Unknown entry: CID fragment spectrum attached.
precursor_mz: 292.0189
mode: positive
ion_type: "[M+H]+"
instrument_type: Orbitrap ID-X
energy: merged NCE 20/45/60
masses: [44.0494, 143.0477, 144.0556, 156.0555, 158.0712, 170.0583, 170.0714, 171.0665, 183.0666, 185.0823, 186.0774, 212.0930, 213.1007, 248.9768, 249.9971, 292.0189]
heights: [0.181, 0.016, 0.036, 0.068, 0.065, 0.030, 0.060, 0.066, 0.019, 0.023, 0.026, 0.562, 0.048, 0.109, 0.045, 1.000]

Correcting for [M+H]+, the parent compound comes out at 292.0189 - 1.0073 = 291.0116 Da.
Allowing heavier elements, C11H10BrN5 fits at -1.1 ppm (RDBE 9).
Reading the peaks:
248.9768 C9H6BrN4+, loss of C2H5N
213.1007 C11H11N5+, loss of a bromine radical (Br)
212.0930 C11H10N5+, loss of hydrogen bromide (BrH)
171.0665 C9H7N4+, loss of C2H4BrN
170.0583 C9H6N4+, loss of C2H5BrN
144.0556 C8H6N3+, loss of C3H5BrN2
44.0494 C2H6N+, loss of C9H5BrN4
To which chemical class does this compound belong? Organoheterocyclic compounds > Diazanaphthalenes > Benzodiazines
Conclusion: brimonidine, C11H10BrN5, Brc1c(NC2=NCCN2)ccc2nccnc12.
Positional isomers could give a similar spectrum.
